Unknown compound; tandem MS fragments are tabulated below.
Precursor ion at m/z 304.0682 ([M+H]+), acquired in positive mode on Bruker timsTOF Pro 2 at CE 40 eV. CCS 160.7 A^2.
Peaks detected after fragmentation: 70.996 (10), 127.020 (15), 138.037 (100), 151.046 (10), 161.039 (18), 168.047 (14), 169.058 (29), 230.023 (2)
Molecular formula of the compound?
C12H17NO4S2
Write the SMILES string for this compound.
O=S(=O)(C1CCOC1)N1CCOC(c2cccs2)C1
